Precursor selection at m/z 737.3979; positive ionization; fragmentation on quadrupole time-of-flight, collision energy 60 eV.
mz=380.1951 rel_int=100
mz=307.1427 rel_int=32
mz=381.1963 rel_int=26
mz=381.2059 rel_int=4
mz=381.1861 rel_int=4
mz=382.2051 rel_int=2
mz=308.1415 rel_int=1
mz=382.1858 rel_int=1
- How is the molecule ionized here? [2M+Na]+
- State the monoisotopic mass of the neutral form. 357.2052
- Composition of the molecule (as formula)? C20H27N3O3
- Which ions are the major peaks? 380.1951 C20H27N3NaO3+; 307.1427 C17H20N2NaO2+
- Give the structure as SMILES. CNC(=O)CC1(O)CCCN(C(=O)CCc2cn(C)c3ccccc23)C1
- Identify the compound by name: 2-{3-hydroxy-1-[3-(1-methyl-1H-indol-3-yl)propanoyl]piperidin-3-yl}-N-methylacetamide
